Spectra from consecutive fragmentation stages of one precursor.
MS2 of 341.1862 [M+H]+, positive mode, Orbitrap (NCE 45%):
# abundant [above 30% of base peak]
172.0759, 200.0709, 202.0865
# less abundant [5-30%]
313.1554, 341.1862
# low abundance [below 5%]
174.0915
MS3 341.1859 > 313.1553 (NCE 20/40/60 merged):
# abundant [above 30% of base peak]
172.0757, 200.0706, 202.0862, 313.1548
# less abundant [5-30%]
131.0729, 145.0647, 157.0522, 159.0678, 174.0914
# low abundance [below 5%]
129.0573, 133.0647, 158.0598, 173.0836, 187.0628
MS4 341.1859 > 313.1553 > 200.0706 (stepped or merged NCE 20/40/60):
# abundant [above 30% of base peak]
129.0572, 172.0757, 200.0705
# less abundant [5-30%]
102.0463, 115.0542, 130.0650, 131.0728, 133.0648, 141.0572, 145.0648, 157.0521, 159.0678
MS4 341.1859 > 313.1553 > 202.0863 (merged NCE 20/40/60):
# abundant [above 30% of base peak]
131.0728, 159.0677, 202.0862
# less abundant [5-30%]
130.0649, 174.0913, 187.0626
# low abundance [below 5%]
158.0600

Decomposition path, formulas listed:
C20H25N2O3+ -(C2H4)-> C18H21N2O3+ -(C6H11NO)-> C12H10NO2+
C20H25N2O3+ -(C2H4)-> C18H21N2O3+ -(C6H9NO)-> C12H12NO2+
1. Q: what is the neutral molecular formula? C20H24N2O3
2. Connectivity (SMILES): COc1ccc2nc(C)c(C(=O)N3CCOCC4(CCC4)C3)cc2c1
